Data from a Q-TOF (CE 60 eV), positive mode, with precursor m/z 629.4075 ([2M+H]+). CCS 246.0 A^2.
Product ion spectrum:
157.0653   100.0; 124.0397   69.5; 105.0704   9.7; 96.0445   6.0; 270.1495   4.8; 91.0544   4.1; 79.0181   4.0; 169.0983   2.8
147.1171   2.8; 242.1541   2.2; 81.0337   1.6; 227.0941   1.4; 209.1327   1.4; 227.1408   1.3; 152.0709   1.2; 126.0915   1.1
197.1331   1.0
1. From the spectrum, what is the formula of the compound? C19H26N2O2
2. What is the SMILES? CCCC(C)(NC(=O)c1ccc(CN(C)C)o1)c1ccccc1
